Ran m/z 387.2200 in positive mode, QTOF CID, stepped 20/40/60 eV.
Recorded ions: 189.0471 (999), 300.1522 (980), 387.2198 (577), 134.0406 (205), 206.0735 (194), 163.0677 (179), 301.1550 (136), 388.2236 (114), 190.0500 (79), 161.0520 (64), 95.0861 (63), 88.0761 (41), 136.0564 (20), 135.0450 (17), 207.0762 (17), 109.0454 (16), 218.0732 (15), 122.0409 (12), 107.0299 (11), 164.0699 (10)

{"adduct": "[M+H]+", "formula": "C21H27FN4O2", "groups": "amide, tertiary amine, benzene ring, morpholine, imidazole, aryl fluoride", "smiles": "C(NC(=O)c1cncn1-c1ccc(F)cc1)C1(N2CCOCC2)CCCCC1"}
